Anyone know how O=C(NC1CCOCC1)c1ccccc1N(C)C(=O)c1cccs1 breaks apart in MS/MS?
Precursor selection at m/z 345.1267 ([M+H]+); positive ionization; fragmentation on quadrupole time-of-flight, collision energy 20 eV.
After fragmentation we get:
110.990 73 C5H3OS+
133.077 49 C8H9N2+
244.043 999 C13H10NO2S+
246.034 24
246.043 59
